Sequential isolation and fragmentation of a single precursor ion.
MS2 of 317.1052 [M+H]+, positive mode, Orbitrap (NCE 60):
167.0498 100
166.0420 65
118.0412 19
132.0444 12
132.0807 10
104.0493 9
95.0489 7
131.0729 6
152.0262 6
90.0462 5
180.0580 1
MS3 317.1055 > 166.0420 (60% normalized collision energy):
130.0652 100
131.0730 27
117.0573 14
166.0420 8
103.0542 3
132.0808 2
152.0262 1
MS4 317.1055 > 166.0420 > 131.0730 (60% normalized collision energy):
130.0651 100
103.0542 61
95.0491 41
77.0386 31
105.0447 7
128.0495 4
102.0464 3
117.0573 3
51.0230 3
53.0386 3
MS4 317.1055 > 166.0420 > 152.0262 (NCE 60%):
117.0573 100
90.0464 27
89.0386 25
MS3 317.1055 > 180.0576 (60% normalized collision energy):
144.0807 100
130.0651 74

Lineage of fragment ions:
C17H18ClN2O2+ -(C8H9NO2)-> C9H9ClN+ -(Cl)-> C9H9N+
C17H18ClN2O2+ -(C8H9NO2)-> C9H9ClN+ -(CH2)-> C8H7ClN+
C17H18ClN2O2+ -(C7H7NO2)-> C10H11ClN+
FORMULA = C17H17ClN2O2
SMILES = O=C(NO)c1ccc(CN2CCCc3cc(Cl)ccc32)cc1
